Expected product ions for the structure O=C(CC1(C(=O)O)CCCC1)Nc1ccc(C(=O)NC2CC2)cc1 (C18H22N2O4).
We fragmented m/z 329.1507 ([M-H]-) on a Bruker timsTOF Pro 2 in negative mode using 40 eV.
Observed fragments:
> 30 %: m/z 92.0499 / 175.0874
5–30 %: m/z 109.0655 / 147.0564 / 153.0557
≤ 5 %: m/z 117.0464 / 285.1604
